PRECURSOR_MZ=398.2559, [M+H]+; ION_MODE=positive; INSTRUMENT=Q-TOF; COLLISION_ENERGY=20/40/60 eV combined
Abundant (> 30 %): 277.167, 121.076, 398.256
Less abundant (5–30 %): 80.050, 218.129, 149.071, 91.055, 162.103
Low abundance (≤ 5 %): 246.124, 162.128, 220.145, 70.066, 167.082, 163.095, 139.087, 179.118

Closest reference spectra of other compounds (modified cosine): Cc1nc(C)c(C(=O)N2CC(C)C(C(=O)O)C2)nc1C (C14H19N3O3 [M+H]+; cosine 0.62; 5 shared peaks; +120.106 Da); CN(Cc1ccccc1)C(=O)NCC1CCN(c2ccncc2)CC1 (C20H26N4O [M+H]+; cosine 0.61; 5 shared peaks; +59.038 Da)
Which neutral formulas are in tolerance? C19H32FN5O3 (-0.7 ppm), C14H33ClFN9O (+1.4 ppm), C22H31N5O2 (+2.1 ppm), C19H37F2NO3S (+6.0 ppm), C14H32FN7O5 (+9.4 ppm); 36 CHNOPSFCl formulas within 10 ppm
Formula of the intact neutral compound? C22H31N5O2
Do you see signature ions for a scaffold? 91.055 = benzyl/tropylium
Structure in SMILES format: CNC(=O)CN(CC(C)N(C)Cc1ccccc1)C(=O)c1nc(C)c(C)nc1C
